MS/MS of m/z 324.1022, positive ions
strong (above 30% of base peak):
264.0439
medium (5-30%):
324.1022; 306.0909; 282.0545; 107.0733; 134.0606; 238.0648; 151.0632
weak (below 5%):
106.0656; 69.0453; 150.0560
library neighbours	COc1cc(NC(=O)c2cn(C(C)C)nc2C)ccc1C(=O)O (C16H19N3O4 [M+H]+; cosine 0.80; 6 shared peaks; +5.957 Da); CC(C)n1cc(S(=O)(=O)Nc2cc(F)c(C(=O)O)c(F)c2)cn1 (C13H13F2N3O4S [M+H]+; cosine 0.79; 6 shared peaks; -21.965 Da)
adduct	[M+H]+
candidate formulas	C9H20F2NO7P (+1.2 ppm), C14H17N3O4S (+2.9 ppm), C12H19FNO6P (+4.7 ppm); 66 CHNOPSFCl formulas within 10 ppm
formula	C14H17N3O4S
smiles	Cc1cc(NS(=O)(=O)c2cnn(C(C)C)c2)ccc1C(=O)O
instrument	Bruker timsTOF Pro 2
collision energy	20 eV
ccs	177.8
